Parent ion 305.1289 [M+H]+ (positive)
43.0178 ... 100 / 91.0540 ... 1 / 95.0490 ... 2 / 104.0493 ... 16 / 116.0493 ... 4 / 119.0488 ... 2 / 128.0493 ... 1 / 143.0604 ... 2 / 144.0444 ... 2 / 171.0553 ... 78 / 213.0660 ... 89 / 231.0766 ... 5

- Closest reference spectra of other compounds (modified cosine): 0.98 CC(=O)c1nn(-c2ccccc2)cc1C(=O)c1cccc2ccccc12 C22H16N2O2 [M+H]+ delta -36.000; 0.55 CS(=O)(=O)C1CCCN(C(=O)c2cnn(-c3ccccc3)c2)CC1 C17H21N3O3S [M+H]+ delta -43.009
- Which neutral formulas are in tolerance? C8H21FN4O5S (-0.1 ppm), C19H16N2O2 (+1.5 ppm), C11H17F5N2O2 (+2.0 ppm); 23 CHNOPSFCl formulas within 5 ppm
- Composition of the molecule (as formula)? C19H16N2O2
- Candidate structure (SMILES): CC(=O)c1nn(-c2ccccc2)cc1C(=O)c1ccc(C)cc1
- MS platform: Orbitrap ID-X
- CE: NCE 60%
